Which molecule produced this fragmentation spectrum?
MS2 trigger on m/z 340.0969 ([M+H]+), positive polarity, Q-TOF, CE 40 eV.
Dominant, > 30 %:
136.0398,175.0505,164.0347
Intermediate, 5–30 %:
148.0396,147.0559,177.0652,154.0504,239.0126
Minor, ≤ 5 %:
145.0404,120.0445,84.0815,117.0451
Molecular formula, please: C14H17N3O5S. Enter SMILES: COC(=O)c1ccc2c(S(=O)(=O)NC3CCCOC3)ncn2c1. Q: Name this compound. methyl 1-{[(3R)-oxan-3-yl]sulfamoyl}imidazo[1,5-a]pyridine-6-carboxylate.
